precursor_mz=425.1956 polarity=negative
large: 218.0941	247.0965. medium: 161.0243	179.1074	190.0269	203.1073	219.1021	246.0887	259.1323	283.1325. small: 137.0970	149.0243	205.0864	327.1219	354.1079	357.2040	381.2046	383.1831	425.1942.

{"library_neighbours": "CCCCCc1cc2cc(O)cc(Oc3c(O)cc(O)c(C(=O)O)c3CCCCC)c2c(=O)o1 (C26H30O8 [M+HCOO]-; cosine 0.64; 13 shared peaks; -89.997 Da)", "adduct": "[M-H]-", "candidate_formulas": "C18H35FN2O4S2 (+1.5 ppm), C19H35ClO8 (+1.9 ppm), C15H28F2N6O6 (-2.3 ppm), C25H30O6 (-3.2 ppm); 61 CHNOPSFCl formulas within 5 ppm", "formula": "C25H30O6", "class": "Phenylpropanoids and polyketides > Isocoumarins and derivatives", "smiles": "CCCCCc1cc2cc(O)cc(Oc3c(O)cc(O)cc3CCCCC)c2c(=O)o1", "instrument": "Orbitrap ID-X", "collision_energy": "45% (normalized)"}
